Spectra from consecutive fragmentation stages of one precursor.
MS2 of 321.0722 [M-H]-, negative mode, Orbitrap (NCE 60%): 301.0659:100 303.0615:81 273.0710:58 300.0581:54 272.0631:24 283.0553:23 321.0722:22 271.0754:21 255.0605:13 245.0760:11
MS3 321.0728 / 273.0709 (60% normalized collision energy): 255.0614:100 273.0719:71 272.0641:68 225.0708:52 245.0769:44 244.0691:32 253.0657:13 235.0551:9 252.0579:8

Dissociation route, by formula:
C20H11F2O2-, minus CHFO gives C19H10FO-
- What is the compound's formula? C20H12F2O2
- Proposed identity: (S)-3,3'-Difluoro-[1,1'-binaphthalene]-2,2'-diol
- Deduced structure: c1(O)c(F)cc2ccccc2c1-c1c(O)c(F)cc2ccccc12
